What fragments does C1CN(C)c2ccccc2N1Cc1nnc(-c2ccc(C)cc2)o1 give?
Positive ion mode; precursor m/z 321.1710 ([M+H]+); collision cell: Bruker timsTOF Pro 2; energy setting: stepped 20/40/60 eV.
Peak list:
big peaks (30-100%) at m/z 161.1077 [C10H13N2+] 148.0998 [C9H12N2+] 133.0764 [C8H9N2+].
mid-size peaks (5-30%) at m/z 146.0839 [C9H10N2+] 145.0763 [C9H9N2+] 147.0915 [C9H11N2+] 160.0997 [C10H12N2+] 321.1713 [C19H21N4O+] 92.0496 [C6H6N+] 120.0809 [C8H10N+].
small peaks (0-5%) at m/z 131.0615 [C8H7N2+] 118.0654 [C8H8N+] 91.0545 [C7H7+] 119.0622 [C7H7N2+].
